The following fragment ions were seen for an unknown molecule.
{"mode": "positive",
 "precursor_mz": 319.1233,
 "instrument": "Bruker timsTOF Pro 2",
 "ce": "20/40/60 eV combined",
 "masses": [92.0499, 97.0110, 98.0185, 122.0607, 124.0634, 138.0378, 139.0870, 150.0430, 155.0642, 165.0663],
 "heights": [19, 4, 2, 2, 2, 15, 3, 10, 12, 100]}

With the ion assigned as [M+H]+, the free molecule has mass 319.1233 - 1.0073 = 318.1160.
Even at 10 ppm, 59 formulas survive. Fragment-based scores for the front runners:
C15H18N4O2S +3.1 ppm, 100%
C12H17ClF2N6 -3.5 ppm, 100%
C10H19ClN8S +5.8 ppm, 100%
C17H16F2N2O2 -6.2 ppm, 100%
While C15H18N4O2S and C12H17ClF2N6 explain an equal share of the peaks, the assignment goes to C15H18N4O2S (+3.1 ppm, RDBE 9).
Subformula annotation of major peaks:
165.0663 C8H9N2O2+, loss of C7H10N2S
155.0642 C7H11N2S+, loss of C8H8N2O2
150.0430 C7H6N2O2+, loss of C8H13N2S
138.0378 C7H8NS+, loss of C8H11N3O2
92.0499 C6H6N+, loss of C9H13N3O2S
Putative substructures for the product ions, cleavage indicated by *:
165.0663 *C(=O)Nc1nc(C)ccc1OC
155.0642 *NCc1nc(C2CC2)cs1
138.0378 *Cc1nc(C2CC2)cs1
92.0499 *c1ccc(C)nc1*
Identified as COc1ccc(C)nc1NC(=O)NCc1nc(C2CC2)cs1 (molecular formula C15H18N4O2S).
